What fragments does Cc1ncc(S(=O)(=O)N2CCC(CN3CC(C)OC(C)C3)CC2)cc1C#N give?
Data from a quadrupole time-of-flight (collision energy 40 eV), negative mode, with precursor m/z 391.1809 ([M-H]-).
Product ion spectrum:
below 5% at m/z 115.030 [C7H3N2-].
5-30% at m/z 132.032.
above 30% of base peak at m/z 116.038 [C7H4N2-], 180.000 [C7H4N2O2S-], 391.181 [C19H27N4O3S-].
CCS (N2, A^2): 198.8
